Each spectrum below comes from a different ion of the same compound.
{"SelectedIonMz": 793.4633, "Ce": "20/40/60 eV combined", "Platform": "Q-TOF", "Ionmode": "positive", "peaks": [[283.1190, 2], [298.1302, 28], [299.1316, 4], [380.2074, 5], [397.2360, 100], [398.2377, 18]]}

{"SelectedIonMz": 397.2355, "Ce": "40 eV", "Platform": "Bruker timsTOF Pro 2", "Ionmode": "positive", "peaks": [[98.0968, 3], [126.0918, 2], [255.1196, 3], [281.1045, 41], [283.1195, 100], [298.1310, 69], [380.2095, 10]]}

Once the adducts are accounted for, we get 396.2280 from 793.4633 as [2M+H]+; 396.2282 from 397.2355 as [M+H]+.
formula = C21H28N6O2
fragments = from the [M+H]+ precursor, 380.2095 C21H26N5O2+; 298.1310 C15H16N5O2+; 283.1195 C15H15N4O2+; 281.1045 C15H13N4O2+; 98.0968 C6H12N+
smiles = CC1CCN(C(=O)c2ccc(N3CCCC(c4cc(C(N)=O)[nH]n4)C3)nc2)CC1
